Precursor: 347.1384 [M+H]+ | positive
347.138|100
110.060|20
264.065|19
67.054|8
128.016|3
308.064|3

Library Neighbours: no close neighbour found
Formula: C21H18N2O3
Smiles: Cc1cc(N2C(=O)c3ccccc3C2=O)ccc1C(=O)N1CC=CCC1
Instrument: Orbitrap ID-X
Collision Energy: NCE 20%
